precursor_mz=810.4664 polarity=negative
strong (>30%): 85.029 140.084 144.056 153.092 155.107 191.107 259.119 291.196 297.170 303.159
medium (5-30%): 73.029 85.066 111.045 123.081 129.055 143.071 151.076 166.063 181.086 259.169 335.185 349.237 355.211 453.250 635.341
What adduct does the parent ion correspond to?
[M-H]-
Composition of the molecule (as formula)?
C43H65N5O10
Which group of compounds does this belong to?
Carbohydrates and carbohydrate conjugates
Groups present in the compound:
lactone; ketone; alcohol; methoxy; tertiary amine; carbamate; pyridine
SMILES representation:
CCC1OC(=O)C(C)C(=O)C(C)C(OC2OC(C)CC(N(C)C)C2O)C(C)(OC)CC(C)C(=O)C(C)C2N(CCCCn3cnc(-c4cccnc4)c3)C(=O)OC12C
Exam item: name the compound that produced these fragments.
Telithromycin
Instrument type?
Orbitrap ID-X
Collision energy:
NCE 30%
